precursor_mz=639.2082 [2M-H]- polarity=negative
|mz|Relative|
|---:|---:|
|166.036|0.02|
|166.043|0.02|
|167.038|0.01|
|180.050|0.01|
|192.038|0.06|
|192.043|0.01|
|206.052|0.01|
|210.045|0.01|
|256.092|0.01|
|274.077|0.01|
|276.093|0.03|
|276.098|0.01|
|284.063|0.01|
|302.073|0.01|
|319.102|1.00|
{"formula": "C15H14F2N4O2", "precursor_ion": "C30H27F4N8O4-", "fragments": "319.102 C15H13F2N4O2-, 192.038 C9H4F2N3-", "rdbe": "10", "smiles": "FC(F)c1nc2cc(C(=O)N3CC4CC3(C(N)=O)C4)ccc2[nH]1", "instrument": "Bruker timsTOF Pro 2", "collision_energy": "20/40/60 eV combined", "ccs": "234.4"}
